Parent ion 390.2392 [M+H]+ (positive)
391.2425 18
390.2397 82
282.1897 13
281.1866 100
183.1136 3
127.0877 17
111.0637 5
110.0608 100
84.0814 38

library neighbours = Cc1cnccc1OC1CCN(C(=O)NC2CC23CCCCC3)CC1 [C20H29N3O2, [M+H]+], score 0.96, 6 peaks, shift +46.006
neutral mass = 389.2315
formula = C21H31N3O4
precursor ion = C21H32N3O4+
fragments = 281.1866 C15H25N2O3+; 110.0608 C6H8NO+; 84.0814 C5H10N+
diagnostic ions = 84.0814 = tetrahydropyridinium (piperidine type)
rdbe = 8
groups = urea, pyridine, piperidine
smiles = Cc1cnccc1OC1CCN(C(=O)NC2CCOC3(CCOCC3)C2)CC1
instrument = Bruker timsTOF Pro 2
collision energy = 20 eV
ccs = 207.0
